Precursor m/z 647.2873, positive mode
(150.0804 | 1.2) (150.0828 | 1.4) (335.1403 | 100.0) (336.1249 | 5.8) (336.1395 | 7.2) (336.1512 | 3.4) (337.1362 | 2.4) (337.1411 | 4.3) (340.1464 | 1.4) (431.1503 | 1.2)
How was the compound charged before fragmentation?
[2M+Na]+
Exact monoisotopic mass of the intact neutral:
312.1508
Assigned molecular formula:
C15H24N2O3S
Looking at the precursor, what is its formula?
C30H48N4NaO6S2+
Annotated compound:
N-tert-butyl-2-{[4-(ethanesulfonyl)phenyl](methyl)amino}acetamide
Give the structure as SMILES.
CCS(=O)(=O)c1ccc(N(C)CC(=O)NC(C)(C)C)cc1
Instrument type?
Bruker timsTOF Pro 2
CE:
60 eV
CCS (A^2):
240.2
